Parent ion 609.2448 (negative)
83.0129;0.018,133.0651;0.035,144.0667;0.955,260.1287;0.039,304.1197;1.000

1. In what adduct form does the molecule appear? [2M-H]-
2. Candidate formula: C16H19NO5
3. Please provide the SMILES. O=C(O)CC1COCCN1C(=O)C1CCOc2ccccc21
4. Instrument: Bruker timsTOF Pro 2
5. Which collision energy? 20/40/60 eV combined
6. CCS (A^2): 236.1
